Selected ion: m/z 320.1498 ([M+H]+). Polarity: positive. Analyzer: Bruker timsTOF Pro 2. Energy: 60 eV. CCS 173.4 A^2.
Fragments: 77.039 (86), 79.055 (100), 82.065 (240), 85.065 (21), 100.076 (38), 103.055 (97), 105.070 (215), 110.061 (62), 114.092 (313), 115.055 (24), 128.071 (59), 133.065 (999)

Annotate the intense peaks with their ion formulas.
133.065 C9H9O+, 114.092 C6H12NO+, 110.061 C6H8NO+, 105.070 C8H9+, 103.055 C8H7+, 82.065 C5H8N+, 79.055 C6H7+, 77.039 C6H5+
Precursor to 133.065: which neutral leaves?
C8H13NO4
Which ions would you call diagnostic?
77.039 = phenyl
What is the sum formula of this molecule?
C17H21NO5
IHD?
8
Resolved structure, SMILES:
COCC1(C(=O)O)CCCN1C(=O)Cc1ccc2c(c1)CCO2
